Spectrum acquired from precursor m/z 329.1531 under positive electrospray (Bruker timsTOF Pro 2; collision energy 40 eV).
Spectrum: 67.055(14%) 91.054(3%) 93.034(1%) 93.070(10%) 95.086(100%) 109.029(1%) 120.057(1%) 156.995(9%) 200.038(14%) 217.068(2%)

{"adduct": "[M+H]+", "neutral_mass": "328.1457", "formula": "C15H24N2O4S", "smiles": "NS(=O)(=O)c1ccc(OCCNC2(CCO)CCCC2)cc1"}
